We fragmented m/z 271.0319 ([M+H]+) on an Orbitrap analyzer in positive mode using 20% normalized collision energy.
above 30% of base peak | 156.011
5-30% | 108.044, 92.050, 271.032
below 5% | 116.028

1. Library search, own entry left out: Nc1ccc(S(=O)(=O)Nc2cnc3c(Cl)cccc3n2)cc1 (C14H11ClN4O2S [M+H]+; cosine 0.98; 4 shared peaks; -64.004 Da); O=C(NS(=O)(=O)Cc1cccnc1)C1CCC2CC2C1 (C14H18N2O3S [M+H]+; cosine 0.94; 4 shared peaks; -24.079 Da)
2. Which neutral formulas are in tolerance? C9H10N4O2S2 (+0.4 ppm), C7H4F2N8S (-0.5 ppm), C17H6N2S (-2.0 ppm), C6H11FN4O3S2 (-3.8 ppm), C11H8ClF5 (+4.3 ppm); 22 CHNOPSFCl formulas within 5 ppm
3. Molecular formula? C9H10N4O2S2
4. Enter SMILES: Cc1nnc(NS(=O)(=O)c2ccc(N)cc2)s1
5. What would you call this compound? sulfamethizole
